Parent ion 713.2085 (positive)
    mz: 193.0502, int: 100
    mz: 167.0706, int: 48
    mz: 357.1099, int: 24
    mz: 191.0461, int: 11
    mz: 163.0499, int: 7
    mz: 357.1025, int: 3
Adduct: [2M+H]+
Formula: C18H16N2O6
Fragments: 357.1099 C18H17N2O6+, 191.0461 C9H7N2O3+, 167.0706 C9H11O3+, 163.0499 C8H7N2O2+
Smiles: c1(NC(=O)c2cc(OC)c3c(c2)OCCO3)ccc2c(c1)oc(=O)n2C
Instrument: Bruker timsTOF Pro 2
Collision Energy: 60 eV
Ccs: 257.3
